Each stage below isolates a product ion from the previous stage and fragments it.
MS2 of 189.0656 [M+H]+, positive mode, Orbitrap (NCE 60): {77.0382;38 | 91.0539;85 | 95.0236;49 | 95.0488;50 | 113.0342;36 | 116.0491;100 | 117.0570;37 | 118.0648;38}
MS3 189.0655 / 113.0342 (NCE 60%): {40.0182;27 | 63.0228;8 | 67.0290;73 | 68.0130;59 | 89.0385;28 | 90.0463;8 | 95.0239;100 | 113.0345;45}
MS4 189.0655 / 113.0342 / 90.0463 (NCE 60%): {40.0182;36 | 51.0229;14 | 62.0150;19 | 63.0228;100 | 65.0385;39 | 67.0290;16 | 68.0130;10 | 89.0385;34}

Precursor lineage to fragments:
C10H9N2O2+, minus C6H4 gives C4H5N2O2+
formula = C10H8N2O2
smiles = O=C(O)c1cncn1-c1ccccc1
